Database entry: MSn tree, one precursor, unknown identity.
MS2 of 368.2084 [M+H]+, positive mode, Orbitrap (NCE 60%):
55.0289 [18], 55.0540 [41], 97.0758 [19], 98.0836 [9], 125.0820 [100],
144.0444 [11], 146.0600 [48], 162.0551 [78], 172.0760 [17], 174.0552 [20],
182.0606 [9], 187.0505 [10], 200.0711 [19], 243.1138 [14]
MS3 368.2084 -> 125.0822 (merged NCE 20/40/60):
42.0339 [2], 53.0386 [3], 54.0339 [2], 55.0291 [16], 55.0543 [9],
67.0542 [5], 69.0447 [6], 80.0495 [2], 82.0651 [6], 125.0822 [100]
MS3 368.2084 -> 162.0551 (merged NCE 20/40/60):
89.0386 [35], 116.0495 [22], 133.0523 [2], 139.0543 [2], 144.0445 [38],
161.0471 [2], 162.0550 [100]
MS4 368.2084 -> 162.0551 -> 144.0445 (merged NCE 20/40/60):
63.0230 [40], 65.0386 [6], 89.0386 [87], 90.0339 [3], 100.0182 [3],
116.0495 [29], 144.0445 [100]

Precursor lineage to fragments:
C20H26N5O2+ -(C15H17NO2)-> C5H9N4+
C20H26N5O2+ -(C11H18N4)-> C9H8NO2+ -(H2O)-> C9H6NO+
- What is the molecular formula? C20H25N5O2
- Which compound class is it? Organoheterocyclic compounds > Quinolines and derivatives > Quinolones and derivatives
- SMILES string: c1cc2cc(OCCCCc3nnnn3C3CCCCC3)ccc2[nH]c1=O
- Chemical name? 3,4-Dehydro Cilostazol
